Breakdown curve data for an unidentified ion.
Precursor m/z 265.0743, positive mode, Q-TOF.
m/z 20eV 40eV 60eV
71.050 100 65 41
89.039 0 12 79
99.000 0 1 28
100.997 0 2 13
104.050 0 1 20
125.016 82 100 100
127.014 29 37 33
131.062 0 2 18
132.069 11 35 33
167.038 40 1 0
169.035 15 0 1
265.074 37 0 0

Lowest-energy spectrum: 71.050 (C4H7O+) on top. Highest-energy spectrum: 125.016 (C7H6Cl+) on top.
- Ionized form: [M+H]+
- Which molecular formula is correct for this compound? C13H13ClN2O2
- Annotation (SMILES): Clc1ccccc1Cc1noc(C2CCCO2)n1
- Can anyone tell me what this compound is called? 3-[(2-chlorophenyl)methyl]-5-(oxolan-2-yl)-1,2,4-oxadiazole
